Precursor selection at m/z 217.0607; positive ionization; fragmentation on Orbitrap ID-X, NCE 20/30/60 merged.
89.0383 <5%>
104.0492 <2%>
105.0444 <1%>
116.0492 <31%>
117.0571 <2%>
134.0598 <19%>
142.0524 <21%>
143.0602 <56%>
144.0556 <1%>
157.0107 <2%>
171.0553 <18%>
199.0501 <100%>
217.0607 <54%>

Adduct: [M+H]+
Candidate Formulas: C11H8N2O3 (-0.3 ppm), C9H10F2N2S (+0.7 ppm), C8H12ClF3O (+2.5 ppm), C5H14Cl2N4O (-4.8 ppm); 7 CHNOPSFCl formulas within 5 ppm
Formula: C11H8N2O3
Fragments: 199.0501 C11H7N2O2+, 171.0553 C10H7N2O+, 143.0602 C9H7N2+, 142.0524 C9H6N2+
Smiles: n1cccc(-c2ccc(C(=O)O)c(=O)[nH]2)c1
